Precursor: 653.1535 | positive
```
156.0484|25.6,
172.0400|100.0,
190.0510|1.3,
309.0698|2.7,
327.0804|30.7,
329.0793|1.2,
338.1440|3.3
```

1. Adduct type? [2M+H]+
2. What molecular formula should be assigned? C17H14N2O3S
3. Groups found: amide; benzene ring; pyridine
4. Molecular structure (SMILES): CS(=O)c1cccc(NC(=O)c2c[nH]c3ccccc3c2=O)c1
5. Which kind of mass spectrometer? Bruker timsTOF Pro 2
6. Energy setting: 40 eV
7. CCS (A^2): 248.5
